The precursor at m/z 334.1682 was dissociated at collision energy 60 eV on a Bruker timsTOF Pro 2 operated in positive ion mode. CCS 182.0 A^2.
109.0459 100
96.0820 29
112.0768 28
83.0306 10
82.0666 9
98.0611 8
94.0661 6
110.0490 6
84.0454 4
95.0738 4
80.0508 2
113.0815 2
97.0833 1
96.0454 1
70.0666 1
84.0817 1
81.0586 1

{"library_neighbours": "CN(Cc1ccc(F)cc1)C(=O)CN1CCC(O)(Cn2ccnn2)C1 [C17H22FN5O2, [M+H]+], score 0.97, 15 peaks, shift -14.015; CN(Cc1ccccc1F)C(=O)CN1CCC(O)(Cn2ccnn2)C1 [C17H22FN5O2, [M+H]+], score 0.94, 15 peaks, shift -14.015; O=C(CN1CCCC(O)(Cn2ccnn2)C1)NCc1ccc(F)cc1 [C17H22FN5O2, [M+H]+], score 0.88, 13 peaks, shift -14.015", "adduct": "[M+H]+", "neutral_mass": "333.1601", "formula": "C16H20FN5O2", "groups": "amide, alcohol, tertiary amine, benzene ring, pyrrolidine, aryl fluoride", "smiles": "O=C(CN1CCC(O)(Cn2ccnn2)C1)NCc1ccccc1F"}
